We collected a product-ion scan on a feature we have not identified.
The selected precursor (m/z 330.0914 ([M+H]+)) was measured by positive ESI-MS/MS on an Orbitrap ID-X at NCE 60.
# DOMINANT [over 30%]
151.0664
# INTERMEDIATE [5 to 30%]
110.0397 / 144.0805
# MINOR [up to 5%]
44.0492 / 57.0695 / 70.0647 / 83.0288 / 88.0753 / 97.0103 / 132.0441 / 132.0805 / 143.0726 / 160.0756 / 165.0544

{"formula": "C13H16FN3O4S", "smiles": "CN1c2ccc(F)cc2N(CC(=O)N2CCOCC2)S1(=O)=O"}
